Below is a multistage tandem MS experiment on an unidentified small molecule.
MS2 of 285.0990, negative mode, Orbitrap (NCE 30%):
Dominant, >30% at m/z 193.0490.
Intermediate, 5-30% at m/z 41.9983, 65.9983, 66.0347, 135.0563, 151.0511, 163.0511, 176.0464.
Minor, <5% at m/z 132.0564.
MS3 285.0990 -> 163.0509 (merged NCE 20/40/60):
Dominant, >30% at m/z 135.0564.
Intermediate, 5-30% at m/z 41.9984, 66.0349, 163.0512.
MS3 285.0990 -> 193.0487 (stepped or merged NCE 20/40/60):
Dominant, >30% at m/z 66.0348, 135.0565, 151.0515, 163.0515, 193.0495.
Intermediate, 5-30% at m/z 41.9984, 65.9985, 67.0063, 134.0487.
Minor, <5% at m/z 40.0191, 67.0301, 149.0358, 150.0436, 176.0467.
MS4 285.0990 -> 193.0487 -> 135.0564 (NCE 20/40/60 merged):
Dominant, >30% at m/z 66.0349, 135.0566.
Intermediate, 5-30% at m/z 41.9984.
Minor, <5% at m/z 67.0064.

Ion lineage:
C14H13N4O3- -(C6H6N2O)-> C8H7N2O2-
C14H13N4O3- -(C6H6N)-> C8H7N3O3- -(CNO2)-> C7H7N2O-
Q: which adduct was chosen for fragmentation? [M-H]-. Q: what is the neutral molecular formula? C14H14N4O3. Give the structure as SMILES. c1(C(=O)NOCc2cccnc2)cc(=O)[nH]c(C2CC2)n1.
